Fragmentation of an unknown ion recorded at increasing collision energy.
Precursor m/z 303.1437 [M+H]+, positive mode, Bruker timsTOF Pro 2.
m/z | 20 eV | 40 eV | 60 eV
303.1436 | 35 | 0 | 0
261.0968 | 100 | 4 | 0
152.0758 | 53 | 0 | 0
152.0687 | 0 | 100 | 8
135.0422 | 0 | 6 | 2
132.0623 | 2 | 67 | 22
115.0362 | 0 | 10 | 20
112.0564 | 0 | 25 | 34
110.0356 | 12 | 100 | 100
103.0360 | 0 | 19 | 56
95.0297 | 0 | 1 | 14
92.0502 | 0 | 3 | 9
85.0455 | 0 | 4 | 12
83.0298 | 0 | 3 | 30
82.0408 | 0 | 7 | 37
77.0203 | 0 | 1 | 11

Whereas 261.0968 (C10H12F3N4O+) is the most intense fragment under gentle conditions, 110.0356 (C4H4N3O+) prevails under harsh ones.
- Annotated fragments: 261.0968 C10H12F3N4O+; 152.0687 C6H9F3N+; 132.0623 C6H8F2N+; 110.0356 C4H4N3O+; 103.0360 C5H5F2+; 95.0297 C6H4F+; 85.0455 C5H6F+; 77.0203 C3H3F2+
- Which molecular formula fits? C13H17F3N4O
- SMILES: CC(C)n1nccc1NC(=O)N1CC2CC2(C(F)(F)F)C1
